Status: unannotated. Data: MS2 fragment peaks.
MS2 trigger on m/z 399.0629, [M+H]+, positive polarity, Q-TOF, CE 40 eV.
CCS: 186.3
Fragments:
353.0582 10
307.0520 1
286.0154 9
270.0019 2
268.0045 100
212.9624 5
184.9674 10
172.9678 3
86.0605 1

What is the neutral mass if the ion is [M+H]+? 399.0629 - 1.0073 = 398.0556 Da.
245 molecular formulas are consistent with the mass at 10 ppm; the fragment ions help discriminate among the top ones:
C12H11FN8O5S -0.2 ppm, 100%
C10H13F2N6O7P +1.2 ppm, 100%
C13H19ClN2O8S +1.4 ppm, 100%
C16H16Cl2N4O4 +1.9 ppm, 100%
Result: C16H16Cl2N4O4 (+1.9 ppm, RDBE 10). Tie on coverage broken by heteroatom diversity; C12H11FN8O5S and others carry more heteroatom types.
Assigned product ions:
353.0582 C15H15Cl2N4O2+, loss of formic acid (or H2O + CO) (CH2O2)
268.0045 C11H8Cl2N3O+, loss of C5H9NO3
The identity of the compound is CCc1nc(C(=O)N2CCOCC2C(=O)O)nn1-c1c(Cl)cccc1Cl, formula C16H16Cl2N4O4.
Stereochemical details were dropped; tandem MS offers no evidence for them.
